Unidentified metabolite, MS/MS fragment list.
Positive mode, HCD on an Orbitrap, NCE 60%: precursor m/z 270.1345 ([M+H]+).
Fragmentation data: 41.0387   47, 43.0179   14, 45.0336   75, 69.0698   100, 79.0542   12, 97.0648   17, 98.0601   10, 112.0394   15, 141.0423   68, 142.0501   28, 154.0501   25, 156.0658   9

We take [M+H]+, so the intact neutral weighs 270.1345 - 1.0073 = 269.1272 Da.
Formula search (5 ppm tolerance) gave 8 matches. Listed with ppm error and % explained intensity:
C10H20FNO6 -0.9 ppm, 56%
C14H15N5O -1.6 ppm, 66%
C13H19NO5 +3.3 ppm, 100%
C11H24FNOS2 -4.1 ppm, 56%
C11H21F2NO2S +4.2 ppm, 94%
Best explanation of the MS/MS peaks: C13H19NO5 (+3.3 ppm, RDBE 5).
Consistent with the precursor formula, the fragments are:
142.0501 C6H8NO3+, loss of C7H12O2
141.0423 C6H7NO3+, loss of C7H13O2
69.0698 C5H9+, loss of C8H11NO5
45.0336 C2H5O+, loss of C11H15NO4
41.0387 C3H5+, loss of C10H15NO5
Name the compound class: Organoheterocyclic compounds > Pyridines and derivatives > Hydropyridines
Final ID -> COC(O)(CC(C)C)C1Oc2cc(C)[nH]c(=O)c2O1 | C13H19NO5
